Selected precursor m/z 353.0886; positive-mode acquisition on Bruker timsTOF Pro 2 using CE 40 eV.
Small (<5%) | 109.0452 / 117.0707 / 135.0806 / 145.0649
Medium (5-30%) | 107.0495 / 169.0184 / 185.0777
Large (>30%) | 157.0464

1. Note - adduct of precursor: [M+H]+
2. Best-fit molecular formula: C15H14F2N4O2S
3. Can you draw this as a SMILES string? CCC(Nc1nnc(-c2ccon2)s1)c1ccc(OC(F)F)cc1
